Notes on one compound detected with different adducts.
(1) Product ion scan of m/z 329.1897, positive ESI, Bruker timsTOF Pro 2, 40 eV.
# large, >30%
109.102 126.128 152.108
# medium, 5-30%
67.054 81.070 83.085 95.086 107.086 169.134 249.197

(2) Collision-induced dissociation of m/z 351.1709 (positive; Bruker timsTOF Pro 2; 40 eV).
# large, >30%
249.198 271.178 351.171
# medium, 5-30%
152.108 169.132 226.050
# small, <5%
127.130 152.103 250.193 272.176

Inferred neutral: 328.1824 from 329.1897 as [M+H]+; 328.1817 from 351.1709 as [M+Na]+
{"formula": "C16H28N2O3S", "fragments": "from the [M+Na]+ precursor, 271.178 C15H24N2NaO+, 249.198 C15H25N2O+, 152.108 C9H14NO+", "smiles": "CS(=O)(=O)C1CCCC(NC(=O)N2CC3CCCCC3C2)C1"}
